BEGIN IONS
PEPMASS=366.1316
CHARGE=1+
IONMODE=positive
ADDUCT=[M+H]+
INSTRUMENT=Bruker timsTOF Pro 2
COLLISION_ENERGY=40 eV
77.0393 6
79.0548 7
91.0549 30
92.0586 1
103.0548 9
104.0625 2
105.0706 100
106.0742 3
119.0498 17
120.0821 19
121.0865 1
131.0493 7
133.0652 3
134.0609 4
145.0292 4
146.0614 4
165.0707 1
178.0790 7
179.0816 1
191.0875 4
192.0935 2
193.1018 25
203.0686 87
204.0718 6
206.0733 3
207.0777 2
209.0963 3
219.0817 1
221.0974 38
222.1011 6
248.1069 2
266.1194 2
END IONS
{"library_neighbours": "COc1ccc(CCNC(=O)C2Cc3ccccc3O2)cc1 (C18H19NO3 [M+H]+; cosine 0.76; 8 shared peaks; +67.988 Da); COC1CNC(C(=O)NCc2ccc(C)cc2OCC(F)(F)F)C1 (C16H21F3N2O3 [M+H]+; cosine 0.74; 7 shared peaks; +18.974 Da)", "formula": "C19H18F3NO3", "groups": "amide, benzene ring, trifluoromethyl", "smiles": "O=C(NCc1cccc(COCC(F)(F)F)c1)C1COc2ccccc21"}
